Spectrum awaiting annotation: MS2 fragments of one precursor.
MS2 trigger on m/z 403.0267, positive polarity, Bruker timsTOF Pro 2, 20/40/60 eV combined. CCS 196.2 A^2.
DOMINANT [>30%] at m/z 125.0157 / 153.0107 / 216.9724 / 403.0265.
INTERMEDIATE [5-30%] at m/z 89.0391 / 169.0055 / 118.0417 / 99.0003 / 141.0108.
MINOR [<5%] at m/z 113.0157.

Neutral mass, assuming [M+H]+: 403.0267 - 1.0073 = 402.0194 Da.
Elemental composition C17H11ClN4O4S (+1.2 ppm, RDBE 14), picked from 266 formulas within 10 ppm.
Reading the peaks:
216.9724 C8H6ClO3S+, loss of C9H6N4O
153.0107 C8H6ClO+, loss of C9H6N4O3S
125.0157 C7H6Cl+, loss of C10H6N4O4S; chlorobenzyl
99.0003 C5H4Cl+, loss of C12H8N4O4S
89.0391 C7H5+, loss of C10H7ClN4O4S
Assign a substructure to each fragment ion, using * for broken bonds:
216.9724 *S(=O)(=O)c1cc(Cl)cc2c1OCC2
153.0107 *c1cc(Cl)cc2c1OCC2
So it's N#Cc1cccc(-c2nnc(NS(=O)(=O)c3cc(Cl)cc4c3OCC4)o2)c1, which fits C17H11ClN4O4S.
